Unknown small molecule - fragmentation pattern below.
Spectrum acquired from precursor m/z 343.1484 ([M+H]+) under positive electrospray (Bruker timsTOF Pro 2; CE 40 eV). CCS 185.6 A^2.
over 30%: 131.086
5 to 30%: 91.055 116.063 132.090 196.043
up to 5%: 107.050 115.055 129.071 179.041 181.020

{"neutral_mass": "342.1402", "precursor_ion": "C19H23N2O2S+", "fragments": "196.043 C9H10NO2S+; 179.041 C9H9NOS+; 131.086 C10H11+; 129.071 C10H9+; 116.063 C9H8+; 91.055 C7H7+", "diagnostic_ions": "91.055 = benzyl/tropylium", "formula": "C19H22N2O2S", "rdbe": "10", "groups": "urea; benzene ring", "smiles": "O=S(C)c1ccc(CNC(=O)NCc2ccc3c(c2)CCC3)cc1", "name": "3-[(2,3-dihydro-1H-inden-5-yl)methyl]-1-[(4-methanesulfinylphenyl)methyl]urea"}
